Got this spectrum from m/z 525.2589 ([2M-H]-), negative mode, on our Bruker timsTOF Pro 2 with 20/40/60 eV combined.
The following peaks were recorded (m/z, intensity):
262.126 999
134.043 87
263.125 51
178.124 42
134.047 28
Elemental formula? C12H19F2NO3. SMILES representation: CC(C)CC(CNC(=O)C1(C)CC1(F)F)C(=O)O. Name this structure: 2-{[(2,2-difluoro-1-methylcyclopropyl)formamido]methyl}-4-methylpentanoic acid.
